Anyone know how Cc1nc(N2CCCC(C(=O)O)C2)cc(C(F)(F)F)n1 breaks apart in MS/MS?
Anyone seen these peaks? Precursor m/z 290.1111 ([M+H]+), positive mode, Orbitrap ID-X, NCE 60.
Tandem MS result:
n|mass|norm. int.|assignment
1|290.1112|218|C12H15F3N3O2+
2|225.1071|131|C11H13F2N3+
3|190.0582|202|C7H7F3N3+
4|138.0158|897|
5|122.0709|182|C6H8N3+
6|84.0804|999|C5H10N+
7|56.0492|256|C3H6N+
